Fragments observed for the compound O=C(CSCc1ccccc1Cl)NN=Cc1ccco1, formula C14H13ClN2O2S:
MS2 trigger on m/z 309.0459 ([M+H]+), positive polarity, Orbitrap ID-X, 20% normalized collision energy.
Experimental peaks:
- 30-100%: 111.0551 [C5H7N2O+]; 125.0151 [C7H6Cl+]
- 5-30%: 171.0030 [C8H8ClS+]; 309.0460 [C14H14ClN2O2S+]
